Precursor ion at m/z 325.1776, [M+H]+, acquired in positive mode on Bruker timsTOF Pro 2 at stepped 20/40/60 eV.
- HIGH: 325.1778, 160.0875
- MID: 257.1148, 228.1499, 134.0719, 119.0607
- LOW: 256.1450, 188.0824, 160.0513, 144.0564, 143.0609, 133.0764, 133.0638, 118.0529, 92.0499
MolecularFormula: C17H20N6O. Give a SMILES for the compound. C1(n2c(NC(=O)C(C)n3cncn3)nc3ccccc32)CCCC1. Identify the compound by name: N-(1-cyclopentyl-1H-1,3-benzodiazol-2-yl)-2-(1H-1,2,4-triazol-1-yl)propanamide.
